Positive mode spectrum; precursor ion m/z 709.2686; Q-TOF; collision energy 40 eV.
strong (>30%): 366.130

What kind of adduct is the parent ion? [2M+Na]+. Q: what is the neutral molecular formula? C17H20F3NO3. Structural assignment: C=CCOc1ccc(C(F)(F)F)cc1C(=O)NC1CCC(O)CC1.
